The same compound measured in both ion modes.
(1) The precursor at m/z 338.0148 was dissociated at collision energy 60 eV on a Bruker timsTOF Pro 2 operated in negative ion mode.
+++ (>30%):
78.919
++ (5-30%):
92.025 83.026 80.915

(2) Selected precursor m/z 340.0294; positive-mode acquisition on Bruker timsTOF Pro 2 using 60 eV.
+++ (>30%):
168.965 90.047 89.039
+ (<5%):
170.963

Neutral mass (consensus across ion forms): 339.0221 from 338.0148 as [M-H]-, 339.0221 from 340.0294 as [M+H]+
FORMULA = C13H14BrN3O3
FRAGMENTS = from the [M+H]+ precursor, 168.965 C7H6Br+; 90.047 C7H6+; 89.039 C7H5+
SMILES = Cc1nonc1CN(CC(=O)O)Cc1cccc(Br)c1
NAME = 2-{[(3-bromophenyl)methyl][(4-methyl-1,2,5-oxadiazol-3-yl)methyl]amino}acetic acid
